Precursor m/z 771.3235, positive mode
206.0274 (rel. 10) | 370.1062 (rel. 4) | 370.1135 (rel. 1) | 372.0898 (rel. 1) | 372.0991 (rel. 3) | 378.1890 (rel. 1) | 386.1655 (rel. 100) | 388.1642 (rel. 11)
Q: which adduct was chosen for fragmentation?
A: [2M+H]+
Q: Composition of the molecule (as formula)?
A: C19H23N5O2S
Q: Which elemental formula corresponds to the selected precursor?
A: C38H47N10O4S2+
Q: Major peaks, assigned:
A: 206.0274 C10H8NO2S+
Q: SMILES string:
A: Cc1ccc(-c2nc(C)c(C(=O)N(C)Cc3nnc4n3CCCCC4)s2)o1
Q: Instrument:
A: Bruker timsTOF Pro 2
Q: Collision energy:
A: 40 eV
Q: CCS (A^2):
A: 272.0
